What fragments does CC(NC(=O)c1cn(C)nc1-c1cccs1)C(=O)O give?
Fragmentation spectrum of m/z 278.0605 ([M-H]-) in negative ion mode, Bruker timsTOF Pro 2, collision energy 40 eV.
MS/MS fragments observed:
m/z 115.029 (I 86); m/z 147.002 (I 61) = C7H3N2S-; m/z 148.010 (I 783) = C7H4N2S-; m/z 163.033 (I 999) = C8H7N2S-; m/z 230.003 (I 22) = C10H4N3O2S-; m/z 245.025 (I 30) = C11H7N3O2S-
CCS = 174.5
